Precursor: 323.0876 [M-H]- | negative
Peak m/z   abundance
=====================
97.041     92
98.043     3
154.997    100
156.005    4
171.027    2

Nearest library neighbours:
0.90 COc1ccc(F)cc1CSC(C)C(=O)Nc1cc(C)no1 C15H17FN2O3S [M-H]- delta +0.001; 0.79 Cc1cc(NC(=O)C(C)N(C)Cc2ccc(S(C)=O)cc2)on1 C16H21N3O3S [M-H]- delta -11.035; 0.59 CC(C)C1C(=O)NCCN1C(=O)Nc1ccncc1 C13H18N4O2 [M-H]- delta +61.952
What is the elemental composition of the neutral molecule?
C15H17FN2O3S
Top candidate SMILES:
COc1ccc(CSC(C)C(=O)Nc2cc(C)no2)cc1F
Instrument:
Bruker timsTOF Pro 2
CE:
60 eV
Collision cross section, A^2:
177.1
